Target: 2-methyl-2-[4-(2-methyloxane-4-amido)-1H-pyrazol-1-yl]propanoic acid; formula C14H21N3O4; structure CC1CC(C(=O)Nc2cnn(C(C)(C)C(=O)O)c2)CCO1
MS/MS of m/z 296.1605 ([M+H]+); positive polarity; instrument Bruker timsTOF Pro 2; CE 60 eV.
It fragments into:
strong (>30%): 79.055 [C6H7+] 81.071 [C6H9+] 82.041 [C3H4N3+] 110.036 [C4H4N3O+]
medium (5-30%): 77.040 [C6H5+] 84.056 [C3H6N3+] 122.072 [C6H8N3+] 150.066 [C7H8N3O+]
CCS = 261.4
